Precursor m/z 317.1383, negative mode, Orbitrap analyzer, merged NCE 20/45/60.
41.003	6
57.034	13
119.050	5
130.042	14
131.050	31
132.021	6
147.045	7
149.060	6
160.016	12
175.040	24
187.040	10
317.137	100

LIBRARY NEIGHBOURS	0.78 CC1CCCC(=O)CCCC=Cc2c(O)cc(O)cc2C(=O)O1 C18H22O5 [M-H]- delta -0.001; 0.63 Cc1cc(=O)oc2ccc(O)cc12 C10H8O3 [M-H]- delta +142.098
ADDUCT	[M-H]-
NEUTRAL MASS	318.1467
CANDIDATE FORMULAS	C13H23ClN4O3 (-0.9 ppm), C18H22O5 (-3.6 ppm), C22H22S (+4.3 ppm), C14H23F5S (+4.8 ppm); 20 CHNOPSFCl formulas within 5 ppm
FORMULA	C18H22O5
CLASS	Macrolides and analogues / Zearalenones
NP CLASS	Polyketides > Macrolides
SMILES	CC1CCCC(=O)CCCC=Cc2cc(O)cc(O)c2C(=O)O1
NAME	(S,E)-Zearalenone
REPORTED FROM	Gibberella zeae, Fusarium roseum, among others
